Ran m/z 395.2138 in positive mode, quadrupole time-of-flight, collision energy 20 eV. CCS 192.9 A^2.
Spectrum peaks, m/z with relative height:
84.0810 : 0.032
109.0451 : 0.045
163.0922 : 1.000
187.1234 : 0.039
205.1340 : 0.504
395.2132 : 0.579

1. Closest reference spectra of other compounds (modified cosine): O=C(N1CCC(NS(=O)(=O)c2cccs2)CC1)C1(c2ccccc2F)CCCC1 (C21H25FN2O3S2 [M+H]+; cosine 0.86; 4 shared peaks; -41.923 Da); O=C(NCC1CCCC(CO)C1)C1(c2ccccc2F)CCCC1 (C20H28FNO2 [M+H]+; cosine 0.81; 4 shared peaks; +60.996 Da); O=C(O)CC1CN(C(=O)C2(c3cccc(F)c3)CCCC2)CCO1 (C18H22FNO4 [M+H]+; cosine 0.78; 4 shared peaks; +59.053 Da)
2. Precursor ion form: [M+H]+
3. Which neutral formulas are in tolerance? C26H31ClO (+0.5 ppm), C24H27FN2O2 (+2.2 ppm), C23H32ClFO2 (-2.4 ppm), C21H28F6 (-7.6 ppm), C20H30N2O6 (-9.8 ppm); 66 CHNOPSFCl formulas within 10 ppm
4. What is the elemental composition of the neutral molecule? C24H27FN2O2
5. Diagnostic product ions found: 109.0451 = fluorobenzyl; 84.0810 = tetrahydropyridinium (piperidine type)
6. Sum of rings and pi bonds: 12
7. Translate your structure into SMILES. O=C(NC1CCN(C(=O)C2(c3cccc(F)c3)CCCC2)CC1)c1ccccc1
